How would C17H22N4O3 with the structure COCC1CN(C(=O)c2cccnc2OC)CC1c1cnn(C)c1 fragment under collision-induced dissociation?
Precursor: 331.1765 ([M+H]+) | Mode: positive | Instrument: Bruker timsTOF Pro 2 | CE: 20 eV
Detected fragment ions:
136.040 = 100% / 147.092 = 8% / 167.119 = 5% / 299.151 = 11% / 331.177 = 95%
Ion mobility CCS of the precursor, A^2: 180.0
